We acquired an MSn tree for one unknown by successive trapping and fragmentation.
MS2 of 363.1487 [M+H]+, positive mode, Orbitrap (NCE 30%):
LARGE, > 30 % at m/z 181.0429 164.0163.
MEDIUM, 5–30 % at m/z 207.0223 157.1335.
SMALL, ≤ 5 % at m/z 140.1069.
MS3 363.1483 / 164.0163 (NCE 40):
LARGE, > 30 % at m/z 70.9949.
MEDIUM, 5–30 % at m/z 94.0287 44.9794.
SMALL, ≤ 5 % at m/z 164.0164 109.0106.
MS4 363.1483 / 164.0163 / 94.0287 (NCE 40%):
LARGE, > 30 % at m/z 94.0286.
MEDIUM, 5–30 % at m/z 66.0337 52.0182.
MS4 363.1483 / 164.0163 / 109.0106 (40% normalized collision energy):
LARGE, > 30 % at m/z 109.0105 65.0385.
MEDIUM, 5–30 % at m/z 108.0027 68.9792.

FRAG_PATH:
C17H23N4O3S+, minus C9H17N3O2 gives C8H6NOS+, minus C3H2S gives C5H4NO+
C17H23N4O3S+, minus C9H17N3O2 gives C8H6NOS+, minus C2HNO gives C6H5S+
{"formula": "C17H22N4O3S", "smiles": "CC(=O)N1CCC(CNC(=O)NCc2csc(-c3ccco3)n2)CC1"}
